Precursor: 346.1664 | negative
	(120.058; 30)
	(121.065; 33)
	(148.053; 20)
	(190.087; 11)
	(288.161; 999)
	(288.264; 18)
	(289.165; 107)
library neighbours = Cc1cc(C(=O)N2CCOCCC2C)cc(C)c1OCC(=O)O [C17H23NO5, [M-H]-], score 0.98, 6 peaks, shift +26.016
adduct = [M-H]-
formula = C19H25NO5
precursor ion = C19H24NO5-
smiles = C1COC2CCCCC2N1C(=O)c1cc(C)c(OCC(=O)O)c(C)c1
name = 2-[2,6-dimethyl-4-(octahydro-2H-1,4-benzoxazine-4-carbonyl)phenoxy]acetic acid
instrument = Bruker timsTOF Pro 2
collision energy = 40 eV
ccs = 185.2
